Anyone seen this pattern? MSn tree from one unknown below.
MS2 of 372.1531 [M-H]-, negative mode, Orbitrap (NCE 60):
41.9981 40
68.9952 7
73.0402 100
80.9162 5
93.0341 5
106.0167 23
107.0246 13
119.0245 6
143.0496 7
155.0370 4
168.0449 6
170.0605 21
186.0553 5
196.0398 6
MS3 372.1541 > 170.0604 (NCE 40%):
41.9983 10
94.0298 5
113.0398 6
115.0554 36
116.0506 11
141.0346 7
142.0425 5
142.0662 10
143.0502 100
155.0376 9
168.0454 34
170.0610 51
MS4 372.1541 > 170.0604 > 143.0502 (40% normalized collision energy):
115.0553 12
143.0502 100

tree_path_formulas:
C17H21F3N3O3- -(C6H13F3N2O2)-> C11H8NO- -(CHN)-> C10H7O-
FORMULA	C17H22F3N3O3
SMILES	CC(C)(C)NC(=O)NC(=O)CNC1Cc2ccccc2OC1C(F)(F)F
